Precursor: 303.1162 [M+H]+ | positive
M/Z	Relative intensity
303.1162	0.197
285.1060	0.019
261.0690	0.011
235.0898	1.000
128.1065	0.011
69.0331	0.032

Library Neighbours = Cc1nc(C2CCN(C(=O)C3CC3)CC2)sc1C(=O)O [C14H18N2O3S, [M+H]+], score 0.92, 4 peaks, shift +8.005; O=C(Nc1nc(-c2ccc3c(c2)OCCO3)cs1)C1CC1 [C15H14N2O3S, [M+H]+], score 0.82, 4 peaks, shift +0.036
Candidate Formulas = C16H18N2O2S (+0.1 ppm), C13H22ClF3S (+2.1 ppm), C13H19FN2O3S (-3.7 ppm); 23 CHNOPSFCl formulas within 5 ppm
Formula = C16H18N2O2S
Fragments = 235.0898 C12H15N2OS+; 69.0331 C4H5O+
Groups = amide; benzene ring; thiazole
Smiles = c1(-c2ccc(OCC)cc2)nc(NC(=O)C2CC2)sc1C
Instrument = Orbitrap ID-X
Collision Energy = 30% (normalized)
